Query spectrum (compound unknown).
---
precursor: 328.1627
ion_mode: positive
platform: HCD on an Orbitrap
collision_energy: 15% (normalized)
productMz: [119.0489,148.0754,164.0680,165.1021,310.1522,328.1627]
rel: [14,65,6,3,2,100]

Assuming [M+H]+, subtracting the adduct gives 328.1627 - 1.0073 = 327.1554 Da for the neutral.
Elemental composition C16H20F3N3O (-1.3 ppm, RDBE 7), picked from 19 formulas within 5 ppm.
The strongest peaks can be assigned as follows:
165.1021 C9H13N2O+, loss of C7H8F3N
164.0680 C7H9F3N+, loss of C9H12N2O
148.0754 C9H10NO+, loss of C7H11F3N2
119.0489 C8H7O+, loss of C8H14F3N3
Each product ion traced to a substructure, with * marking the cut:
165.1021 *NC(=O)c1ccc(CCN)cc1
164.0680 *CC12CNCC1(C(F)(F)F)C2
148.0754 *C(=O)c1ccc(CCN)cc1
119.0489 *Cc1ccc(C(*)=O)cc1
Solution: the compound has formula C16H20F3N3O and SMILES NCCc1ccc(C(=O)NCC23CNCC2(C(F)(F)F)C3)cc1.
